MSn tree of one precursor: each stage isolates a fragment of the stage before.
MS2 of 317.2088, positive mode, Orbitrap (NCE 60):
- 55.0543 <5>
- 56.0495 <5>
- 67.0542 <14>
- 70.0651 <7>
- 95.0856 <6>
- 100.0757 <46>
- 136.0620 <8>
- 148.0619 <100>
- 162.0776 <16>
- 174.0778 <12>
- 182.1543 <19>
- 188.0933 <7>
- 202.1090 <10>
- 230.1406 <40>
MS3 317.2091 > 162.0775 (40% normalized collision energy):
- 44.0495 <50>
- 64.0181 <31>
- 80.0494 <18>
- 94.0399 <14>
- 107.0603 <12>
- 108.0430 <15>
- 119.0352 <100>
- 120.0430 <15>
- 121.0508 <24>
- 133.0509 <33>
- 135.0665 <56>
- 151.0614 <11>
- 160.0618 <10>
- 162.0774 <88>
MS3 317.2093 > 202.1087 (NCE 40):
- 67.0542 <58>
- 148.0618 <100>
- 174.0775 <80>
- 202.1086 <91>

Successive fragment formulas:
C16H25N6O+ -(C9H17NO)-> C7H8N5+
C16H25N6O+ -(C6H13NO)-> C10H12N5+
{"adduct": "[M+H]+", "formula": "C16H24N6O", "smiles": "C1COCCN1CCC1CCN(c2ncnc3[nH]ncc23)CC1"}
